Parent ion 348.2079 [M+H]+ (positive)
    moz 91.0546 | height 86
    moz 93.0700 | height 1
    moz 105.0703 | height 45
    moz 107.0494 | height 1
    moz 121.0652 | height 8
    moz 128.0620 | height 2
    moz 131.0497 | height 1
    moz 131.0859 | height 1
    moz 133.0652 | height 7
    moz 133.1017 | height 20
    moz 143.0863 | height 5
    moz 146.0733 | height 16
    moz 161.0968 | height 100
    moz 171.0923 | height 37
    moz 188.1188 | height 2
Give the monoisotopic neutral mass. 347.1998
Formula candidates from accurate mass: C20H30NO2P (-2.3 ppm), C22H25N3O (+2.5 ppm), C14H29N5O3S (+4.4 ppm), C9H27F2N9OS (-6.1 ppm), C19H29N3OS (-7.2 ppm); 26 CHNOPSFCl formulas within 10 ppm
Neutral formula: C22H25N3O
Any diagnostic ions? 91.0546 = benzyl/tropylium
Annotation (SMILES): Cc1ccc2c(c1)C(NCc1nccn1Cc1ccccc1)CCCO2
Instrument: Bruker timsTOF Pro 2
Collision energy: 40 eV
Collision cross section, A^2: 180.6
